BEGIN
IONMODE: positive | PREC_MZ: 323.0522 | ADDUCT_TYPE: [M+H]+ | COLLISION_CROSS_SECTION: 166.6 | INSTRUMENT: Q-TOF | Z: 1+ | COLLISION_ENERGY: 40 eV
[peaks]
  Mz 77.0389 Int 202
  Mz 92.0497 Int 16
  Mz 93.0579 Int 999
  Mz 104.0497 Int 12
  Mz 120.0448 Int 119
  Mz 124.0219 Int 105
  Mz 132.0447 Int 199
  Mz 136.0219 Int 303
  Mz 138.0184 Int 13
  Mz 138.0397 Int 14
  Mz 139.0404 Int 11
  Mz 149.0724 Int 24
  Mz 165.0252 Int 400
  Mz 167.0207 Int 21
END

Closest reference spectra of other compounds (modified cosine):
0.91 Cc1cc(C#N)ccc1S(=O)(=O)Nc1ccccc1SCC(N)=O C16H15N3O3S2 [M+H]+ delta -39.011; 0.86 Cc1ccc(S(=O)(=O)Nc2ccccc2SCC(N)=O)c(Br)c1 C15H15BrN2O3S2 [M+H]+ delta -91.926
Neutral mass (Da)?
322.0446
Neutral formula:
C14H14N2O3S2
Give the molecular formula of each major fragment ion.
165.0252 C8H7NOS+; 136.0219 C7H6NS+; 93.0579 C6H7N+
Groups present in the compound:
amide; aniline nitrogen; sulfonamide; thioether; benzene ring
Give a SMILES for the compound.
NC(=O)CSc1ccccc1NS(=O)(=O)c1ccccc1
